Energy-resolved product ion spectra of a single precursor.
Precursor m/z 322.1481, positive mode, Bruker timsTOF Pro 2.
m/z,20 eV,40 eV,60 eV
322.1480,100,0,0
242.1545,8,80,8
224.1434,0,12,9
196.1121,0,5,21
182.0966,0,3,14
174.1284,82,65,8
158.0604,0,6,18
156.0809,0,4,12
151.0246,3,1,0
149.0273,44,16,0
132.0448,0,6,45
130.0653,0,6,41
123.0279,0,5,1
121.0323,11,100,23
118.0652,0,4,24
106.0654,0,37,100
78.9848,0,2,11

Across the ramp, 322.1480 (C17H24NO3S+) is the base peak at the low end and 106.0654 (C7H8N+) at the high end.
Precursor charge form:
[M+H]+
Fragmentation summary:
242.1545 C16H20NO+; 224.1434 C16H18N+; 196.1121 C14H14N+; 182.0966 C13H12N+; 174.1284 C12H16N+; 158.0604 C10H8NO+; 156.0809 C11H10N+; 149.0273 C5H9O3S+
Composition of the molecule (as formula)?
C17H23NO3S
Which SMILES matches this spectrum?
CS(=O)(=O)CCCC(=O)N1CC2(CCCC2)c2ccccc21
